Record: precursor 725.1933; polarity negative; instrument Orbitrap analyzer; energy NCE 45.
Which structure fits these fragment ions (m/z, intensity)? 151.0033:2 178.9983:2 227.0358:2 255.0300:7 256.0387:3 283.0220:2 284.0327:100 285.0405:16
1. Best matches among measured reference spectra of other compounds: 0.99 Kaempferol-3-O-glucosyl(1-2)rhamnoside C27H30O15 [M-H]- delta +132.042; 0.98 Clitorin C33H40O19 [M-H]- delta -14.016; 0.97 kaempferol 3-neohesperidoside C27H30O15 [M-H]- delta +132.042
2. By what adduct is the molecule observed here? [M-H]-
3. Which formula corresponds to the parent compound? C32H38O19
4. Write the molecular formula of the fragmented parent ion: C32H37O19-
5. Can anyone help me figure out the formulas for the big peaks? 285.0405 C15H9O6-; 284.0327 C15H8O6-; 255.0300 C14H7O5-
6. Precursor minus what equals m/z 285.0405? C17H28O13
7. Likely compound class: Phenylpropanoids and polyketides > Flavonoids
8. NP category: Shikimates and Phenylpropanoids / Flavonoids
9. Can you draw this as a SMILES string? CC1OC(OCC2OC(Oc3c(-c4ccc(O)cc4)oc4cc(O)cc(O)c4c3=O)C(OC3OCC(O)C(O)C3O)C(O)C2O)C(O)C(O)C1O
10. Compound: Camelliaside B
11. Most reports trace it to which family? Fabaceae
